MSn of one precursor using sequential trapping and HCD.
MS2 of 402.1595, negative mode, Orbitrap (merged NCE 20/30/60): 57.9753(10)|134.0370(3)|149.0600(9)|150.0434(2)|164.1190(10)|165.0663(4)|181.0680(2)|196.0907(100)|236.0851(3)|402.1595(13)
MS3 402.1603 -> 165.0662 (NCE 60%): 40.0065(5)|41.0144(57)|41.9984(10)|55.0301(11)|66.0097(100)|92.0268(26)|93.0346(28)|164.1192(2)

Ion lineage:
C19H24N5O3S- -(C11H15N3OS)-> C8H9N2O2-
PRECURSOR_TYPE:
[M-H]-
State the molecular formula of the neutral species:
C19H25N5O3S
Best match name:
2-[(5-cyclohexyl-4-methyl-4H-1,2,4-triazol-3-yl)sulfanyl]-N'-(4-methoxybenzoyl)acetohydrazide
Tentative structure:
COc1ccc(C(=O)NNC(=O)CSc2nnc(C3CCCCC3)n2C)cc1
